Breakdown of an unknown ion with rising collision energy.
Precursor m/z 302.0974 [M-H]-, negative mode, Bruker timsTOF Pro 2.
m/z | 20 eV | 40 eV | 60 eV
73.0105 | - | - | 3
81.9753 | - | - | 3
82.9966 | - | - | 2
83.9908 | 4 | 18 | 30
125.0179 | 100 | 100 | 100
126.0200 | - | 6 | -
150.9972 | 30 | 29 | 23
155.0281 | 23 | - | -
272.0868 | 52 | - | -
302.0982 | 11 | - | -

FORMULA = C15H17N3O2S
SMILES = Cc1cccc(CNC(=O)Nc2nc3c(s2)COCC3)c1
